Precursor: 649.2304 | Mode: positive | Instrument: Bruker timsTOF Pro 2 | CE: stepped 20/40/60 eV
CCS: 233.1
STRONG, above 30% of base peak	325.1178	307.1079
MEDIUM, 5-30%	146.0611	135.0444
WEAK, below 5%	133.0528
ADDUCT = [2M+H]+
FORMULA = C18H16N2O4
FRAGMENTS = 325.1178 C18H17N2O4+, 307.1079 C18H15N2O3+, 146.0611 C9H8NO+, 135.0444 C8H7O2+
SMILES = c1cccc2c1C(C(=O)NCc1ccc(C(=O)O)cc1)CC(=O)N2
NAME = 4-{[(2-oxo-1,2,3,4-tetrahydroquinolin-4-yl)formamido]methyl}benzoic acid
